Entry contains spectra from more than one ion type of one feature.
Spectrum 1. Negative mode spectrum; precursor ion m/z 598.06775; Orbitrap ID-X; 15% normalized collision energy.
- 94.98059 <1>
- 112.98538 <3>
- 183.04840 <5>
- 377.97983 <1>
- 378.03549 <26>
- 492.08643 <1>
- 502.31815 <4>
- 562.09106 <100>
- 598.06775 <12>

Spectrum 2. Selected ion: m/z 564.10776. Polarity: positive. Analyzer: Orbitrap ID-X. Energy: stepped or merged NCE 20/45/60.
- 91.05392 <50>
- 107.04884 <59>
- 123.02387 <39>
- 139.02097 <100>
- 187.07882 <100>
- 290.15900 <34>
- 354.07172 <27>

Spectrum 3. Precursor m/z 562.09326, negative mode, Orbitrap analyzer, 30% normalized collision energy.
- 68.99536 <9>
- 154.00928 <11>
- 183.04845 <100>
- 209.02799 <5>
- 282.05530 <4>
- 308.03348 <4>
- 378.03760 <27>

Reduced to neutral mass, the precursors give 563.0983 from 598.06775 as [M+Cl]-; 563.1005 from 564.10776 as [M+H]+; 563.1005 from 562.09326 as [M-H]-.
FORMULA	C25H20F7NO4S
FRAGMENTS	from the [M-H]- precursor, 308.03348 C15H6F4NO2-; 282.05530 C14H8F4NO-; 209.02799 C10H9O3S-; 183.04845 C9H11O2S-; 68.99536 CF3-
SMILES	c1cc(CC(=O)Nc2ccc(-c3ccc(C(O)(C(F)(F)F)C(F)(F)F)cc3F)cc2)ccc1S(=O)(=O)CC
